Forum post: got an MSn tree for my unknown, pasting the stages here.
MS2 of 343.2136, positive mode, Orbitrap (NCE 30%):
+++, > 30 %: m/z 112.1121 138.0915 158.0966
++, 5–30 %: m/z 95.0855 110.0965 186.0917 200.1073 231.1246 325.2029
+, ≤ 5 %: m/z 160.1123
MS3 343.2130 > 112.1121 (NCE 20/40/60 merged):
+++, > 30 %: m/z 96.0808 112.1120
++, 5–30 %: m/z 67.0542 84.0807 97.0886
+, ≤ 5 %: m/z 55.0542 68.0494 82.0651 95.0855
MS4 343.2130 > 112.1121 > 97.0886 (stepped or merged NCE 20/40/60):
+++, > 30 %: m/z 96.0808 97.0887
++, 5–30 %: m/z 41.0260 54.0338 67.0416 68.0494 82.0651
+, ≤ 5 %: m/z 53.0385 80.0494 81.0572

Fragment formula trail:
C19H27N4O2+ -(C12H13N3O2)-> C7H14N+ -(CH3)-> C6H11N+
How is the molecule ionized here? [M+H]+. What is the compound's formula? C19H26N4O2. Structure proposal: c1cc(-n2nnc(CC(=O)N3CCCC3C(C)(C)O)c2C)ccc1C.
